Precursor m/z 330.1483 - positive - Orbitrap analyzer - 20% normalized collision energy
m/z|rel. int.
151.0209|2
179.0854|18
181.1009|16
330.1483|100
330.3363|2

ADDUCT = [M+H]+
NEUTRAL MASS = 329.1416
CANDIDATE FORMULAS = C22H19NO2 (-1.7 ppm), C11H21F2N3O6 (+3.6 ppm), C15H24FN3S2 (+4.4 ppm); 23 CHNOPSFCl formulas within 5 ppm
FORMULA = C22H19NO2
FRAGMENTS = 181.1009 C14H13+; 179.0854 C14H11+
SMILES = COc1ccc(NC(=O)C2(C)c3ccccc3-c3ccccc32)cc1
